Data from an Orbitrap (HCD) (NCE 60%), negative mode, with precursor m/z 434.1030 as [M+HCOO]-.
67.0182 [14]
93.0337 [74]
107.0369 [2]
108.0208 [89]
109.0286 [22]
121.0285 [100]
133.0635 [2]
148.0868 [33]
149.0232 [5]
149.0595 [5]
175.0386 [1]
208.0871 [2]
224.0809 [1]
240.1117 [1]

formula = C18H19N3O5S
smiles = c12ccccc1OC(C(=O)Nc1ccc3c(c1)N(C)S(=O)(=O)N3C)C(C)O2
